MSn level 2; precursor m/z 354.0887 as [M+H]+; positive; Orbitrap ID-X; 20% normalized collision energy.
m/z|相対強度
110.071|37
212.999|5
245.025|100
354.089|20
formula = C15H17Cl2N5O
smiles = Clc1cnc(N2CC(OC)CC2c2nnc3n2CCC3)c(Cl)c1
